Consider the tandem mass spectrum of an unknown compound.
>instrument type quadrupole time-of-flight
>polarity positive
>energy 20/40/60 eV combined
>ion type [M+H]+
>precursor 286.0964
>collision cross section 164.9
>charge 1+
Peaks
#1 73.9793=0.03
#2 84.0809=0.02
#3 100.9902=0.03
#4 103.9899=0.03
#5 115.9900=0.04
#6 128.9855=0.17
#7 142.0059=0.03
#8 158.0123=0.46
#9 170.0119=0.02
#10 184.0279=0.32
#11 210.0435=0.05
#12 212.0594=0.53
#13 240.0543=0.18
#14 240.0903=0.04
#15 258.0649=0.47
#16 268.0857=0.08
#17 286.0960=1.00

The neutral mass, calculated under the [M+H]+ assumption, is 286.0964 - 1.0073 = 285.0891 Da.
28 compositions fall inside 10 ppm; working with C12H16ClN3O3 (+3.9 ppm; RDBE 6).
Can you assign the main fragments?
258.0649 C10H13ClN3O3+, loss of ethylene (C2H4)
240.0543 C10H11ClN3O2+, loss of ethanol (C2H6O)
212.0594 C9H11ClN3O+, loss of C3H6O2 (methyl acetate or propionic acid)
184.0279 C7H7ClN3O+, loss of C5H10O2
158.0123 C5H5ClN3O+, loss of C7H12O2
Assign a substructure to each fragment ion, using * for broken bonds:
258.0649 *Oc1nc(N2CCC(C(=O)O)CC2)ncc1Cl
240.0543 *c1nc(N2CCC(C(=O)O)CC2)ncc1Cl
Verdict: CCOc1nc(N2CCC(C(=O)O)CC2)ncc1Cl (formula C12H16ClN3O3).
